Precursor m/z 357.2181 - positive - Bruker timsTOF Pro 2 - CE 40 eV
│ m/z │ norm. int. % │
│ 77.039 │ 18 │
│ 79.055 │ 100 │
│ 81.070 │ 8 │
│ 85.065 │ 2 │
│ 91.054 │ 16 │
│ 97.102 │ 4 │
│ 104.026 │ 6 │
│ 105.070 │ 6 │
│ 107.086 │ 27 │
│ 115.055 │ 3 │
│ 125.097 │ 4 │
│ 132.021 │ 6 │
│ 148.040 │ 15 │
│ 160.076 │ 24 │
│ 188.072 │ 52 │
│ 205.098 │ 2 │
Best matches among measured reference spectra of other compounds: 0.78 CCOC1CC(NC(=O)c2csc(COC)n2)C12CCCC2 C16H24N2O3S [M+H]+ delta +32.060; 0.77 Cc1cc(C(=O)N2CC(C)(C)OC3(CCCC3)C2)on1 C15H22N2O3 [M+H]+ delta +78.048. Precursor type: [M+H]+. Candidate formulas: C18H35ClF2S (-2.2 ppm), C21H28N2O3 (+2.3 ppm), C11H29FN8O2S (-2.8 ppm), C21H31ClF2 (+7.3 ppm); 42 CHNOPSFCl formulas within 10 ppm. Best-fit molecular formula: C21H28N2O3. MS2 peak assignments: 188.072 C11H10NO2+; 107.086 C8H11+; 79.055 C6H7+. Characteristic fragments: 77.039 = phenyl. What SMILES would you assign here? CCOC1CC(NC(=O)c2ccc(C(=O)NC3CC3)cc2)C12CCCC2. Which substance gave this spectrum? N1-cyclopropyl-N4-{3-ethoxyspiro[3.4]octan-1-yl}benzene-1,4-dicarboxamide.
